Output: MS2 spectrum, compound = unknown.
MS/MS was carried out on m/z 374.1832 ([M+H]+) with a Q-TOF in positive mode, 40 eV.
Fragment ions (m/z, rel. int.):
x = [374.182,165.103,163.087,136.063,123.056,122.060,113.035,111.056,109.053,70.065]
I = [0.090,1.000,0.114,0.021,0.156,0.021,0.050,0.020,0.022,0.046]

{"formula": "C18H23N5O4", "groups": "amide; imide; urea; pyridine; pyrrolidine", "smiles": "O=C1CN(CC(=O)N2CCC(Oc3cccnc3N3CCCC3)C2)C(=O)N1"}
